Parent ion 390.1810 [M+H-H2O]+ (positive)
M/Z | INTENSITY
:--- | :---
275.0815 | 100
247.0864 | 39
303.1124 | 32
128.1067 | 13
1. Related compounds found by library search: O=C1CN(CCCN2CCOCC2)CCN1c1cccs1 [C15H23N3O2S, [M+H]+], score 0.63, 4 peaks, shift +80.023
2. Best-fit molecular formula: C23H25N3O4
3. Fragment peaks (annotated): 303.1124 C19H15N2O2+, 275.0815 C17H11N2O2+, 247.0864 C16H11N2O+
4. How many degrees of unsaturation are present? 13
5. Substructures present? amide, tertiary amine, benzene ring, morpholine, furan
6. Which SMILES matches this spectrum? O=C(Nc1ccccc1C(=O)NCCCN1CCOCC1)c1cc2ccccc2o1
7. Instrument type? Orbitrap ID-X
8. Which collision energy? 60% (normalized)
